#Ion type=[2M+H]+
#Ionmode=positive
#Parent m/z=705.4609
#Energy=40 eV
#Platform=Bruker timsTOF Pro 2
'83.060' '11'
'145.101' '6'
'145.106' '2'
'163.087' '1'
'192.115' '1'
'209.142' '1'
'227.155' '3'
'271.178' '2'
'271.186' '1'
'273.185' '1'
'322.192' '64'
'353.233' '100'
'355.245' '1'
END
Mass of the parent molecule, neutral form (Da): 352.2263. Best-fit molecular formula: C21H28N4O. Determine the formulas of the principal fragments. 353.233 C21H29N4O+; 322.192 C20H24N3O+; 145.101 C11H13+; 83.060 C4H7N2+. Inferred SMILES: CN1C(=O)CCC(NCc2ccc3c(c2)CCCC3)C1c1nccn1C.
